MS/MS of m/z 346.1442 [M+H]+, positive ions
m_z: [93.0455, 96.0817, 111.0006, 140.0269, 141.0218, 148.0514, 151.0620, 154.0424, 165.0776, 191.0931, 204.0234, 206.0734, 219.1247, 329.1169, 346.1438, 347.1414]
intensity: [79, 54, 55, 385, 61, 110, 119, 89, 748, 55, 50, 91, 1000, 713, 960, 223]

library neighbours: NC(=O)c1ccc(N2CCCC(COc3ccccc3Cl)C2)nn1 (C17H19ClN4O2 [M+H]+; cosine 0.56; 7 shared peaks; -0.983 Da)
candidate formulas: C14H21ClFN5O2 (+0.4 ppm), C17H20ClN5O (+3.7 ppm), C11H21F2N3O7 (+6.3 ppm), C14H26ClF2NO2S (+8.2 ppm); 62 CHNOPSFCl formulas within 10 ppm
formula: C17H20ClN5O
smiles: NC(=O)c1ccc(N2CCCC(CNc3ccc(Cl)cc3)C2)nn1
instrument: Bruker timsTOF Pro 2
collision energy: stepped 20/40/60 eV
ccs: 180.3
